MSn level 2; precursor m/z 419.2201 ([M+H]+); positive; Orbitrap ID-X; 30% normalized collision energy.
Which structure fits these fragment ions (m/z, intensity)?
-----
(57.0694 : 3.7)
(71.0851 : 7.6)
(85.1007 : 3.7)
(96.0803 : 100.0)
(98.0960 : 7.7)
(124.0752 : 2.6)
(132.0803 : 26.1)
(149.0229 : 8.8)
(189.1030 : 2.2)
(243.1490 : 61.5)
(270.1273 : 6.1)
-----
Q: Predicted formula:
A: C23H26N6O2
Q: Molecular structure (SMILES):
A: Cn1cc(-c2cnc(OC3CCN(CC(=O)N4CCc5ccccc54)CC3)nc2)cn1
